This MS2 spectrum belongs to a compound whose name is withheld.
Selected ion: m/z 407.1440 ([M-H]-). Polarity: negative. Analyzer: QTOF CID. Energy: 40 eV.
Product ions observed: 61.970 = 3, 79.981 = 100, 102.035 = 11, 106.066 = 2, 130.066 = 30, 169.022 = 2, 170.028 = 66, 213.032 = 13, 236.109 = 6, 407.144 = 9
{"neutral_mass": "408.1508", "fragments": "213.032 C8H9N2O3S-; 170.028 C7H8NO2S-; 130.066 C9H8N-; 102.035 C7H4N-; 79.981 H2NO2S-", "formula": "C23H24N2O3S", "groups": "amide, sulfonamide, benzene ring", "smiles": "Cc1ccc(C(NC(=O)c2cc(S(N)(=O)=O)ccc2C)c2ccccc2)cc1C"}
